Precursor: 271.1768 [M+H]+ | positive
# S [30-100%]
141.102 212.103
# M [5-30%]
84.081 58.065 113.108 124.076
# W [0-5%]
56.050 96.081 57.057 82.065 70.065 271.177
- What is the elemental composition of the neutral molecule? C12H22N4O3
- Precursor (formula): C12H23N4O3+
- Exercise: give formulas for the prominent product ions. 212.103 C9H14N3O3+; 141.102 C7H13N2O+; 113.108 C6H13N2+; 84.081 C5H10N+; 58.065 C3H8N+
- Predicted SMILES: CC(C)NC(=O)NC(=O)C(C)N(C)C1CCNC1=O
- Instrument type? Orbitrap ID-X
- CE: NCE 15/20/60 merged
